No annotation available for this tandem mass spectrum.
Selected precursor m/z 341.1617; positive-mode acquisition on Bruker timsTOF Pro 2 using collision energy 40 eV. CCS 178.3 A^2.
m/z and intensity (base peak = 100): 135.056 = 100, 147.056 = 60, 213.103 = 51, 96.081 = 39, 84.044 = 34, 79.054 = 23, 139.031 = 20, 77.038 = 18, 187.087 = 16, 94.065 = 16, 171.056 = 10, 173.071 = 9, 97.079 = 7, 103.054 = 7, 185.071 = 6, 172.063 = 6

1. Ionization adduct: [M+H]+
2. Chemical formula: C18H20N4O3
3. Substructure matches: amide, lactam, benzene ring
4. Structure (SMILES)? O=C1CCC(C(=O)NC2CC3(C2)CC3Nc2nc3ccccc3o2)N1
